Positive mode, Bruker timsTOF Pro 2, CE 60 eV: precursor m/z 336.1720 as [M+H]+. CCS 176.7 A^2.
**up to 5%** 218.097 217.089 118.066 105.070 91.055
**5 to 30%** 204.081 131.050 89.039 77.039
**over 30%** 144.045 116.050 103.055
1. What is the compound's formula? C20H21N3O2
2. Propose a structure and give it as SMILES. CN(C)C(=O)c1cccc(CCNC(=O)c2ccc3cc[nH]c3c2)c1
